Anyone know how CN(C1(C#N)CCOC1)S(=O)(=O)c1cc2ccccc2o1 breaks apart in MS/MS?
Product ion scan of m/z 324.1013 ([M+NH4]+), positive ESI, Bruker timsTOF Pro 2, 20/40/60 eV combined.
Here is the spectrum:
- dominant: 100.076, 280.064
- intermediate: 147.069, 133.028, 243.114, 70.066, 72.045, 216.102, 226.134, 89.039, 105.034
CCS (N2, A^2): 177.0
